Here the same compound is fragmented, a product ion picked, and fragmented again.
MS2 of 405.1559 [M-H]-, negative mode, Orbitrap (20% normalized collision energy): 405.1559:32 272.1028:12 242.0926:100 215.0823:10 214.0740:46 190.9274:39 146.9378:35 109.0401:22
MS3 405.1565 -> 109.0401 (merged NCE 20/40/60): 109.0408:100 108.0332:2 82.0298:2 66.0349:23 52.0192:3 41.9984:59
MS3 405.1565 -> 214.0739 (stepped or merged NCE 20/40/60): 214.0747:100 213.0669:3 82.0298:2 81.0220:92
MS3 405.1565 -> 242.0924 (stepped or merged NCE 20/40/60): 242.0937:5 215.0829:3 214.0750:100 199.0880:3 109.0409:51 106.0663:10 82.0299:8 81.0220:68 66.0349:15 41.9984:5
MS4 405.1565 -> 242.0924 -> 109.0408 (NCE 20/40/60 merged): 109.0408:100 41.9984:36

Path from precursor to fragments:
C22H21N4O4- -(C17H16N2O3)-> C5H5N2O-
C22H21N4O4- -(C9H9NO2)-> C13H12N3O2- -(C8H7NO)-> C5H5N2O-
Question: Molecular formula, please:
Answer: C22H22N4O4
Question: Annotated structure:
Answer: COc1ccccc1CNC(=O)Cn1nc(C(=O)Nc2ccc(C)cc2)ccc1=O
